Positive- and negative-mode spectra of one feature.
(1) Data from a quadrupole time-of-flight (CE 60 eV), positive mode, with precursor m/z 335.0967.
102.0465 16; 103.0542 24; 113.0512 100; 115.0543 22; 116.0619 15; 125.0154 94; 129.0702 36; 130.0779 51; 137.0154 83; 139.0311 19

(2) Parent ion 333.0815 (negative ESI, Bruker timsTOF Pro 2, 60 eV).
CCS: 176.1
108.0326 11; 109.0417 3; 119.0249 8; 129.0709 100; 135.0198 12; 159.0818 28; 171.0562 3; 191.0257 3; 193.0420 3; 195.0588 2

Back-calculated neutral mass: 334.0894 from 335.0967 as [M+H]+, 334.0888 from 333.0815 as [M-H]-.
Molecular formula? C17H16ClFN2O2
Major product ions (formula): from the [M-H]- precursor, 159.0818 C11H11O-, 129.0709 C10H9-, 119.0249 C6H3N2O-
SMILES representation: C1CC(C(=O)Nc2ccncc2F)(c2ccc(Cl)cc2)CCO1
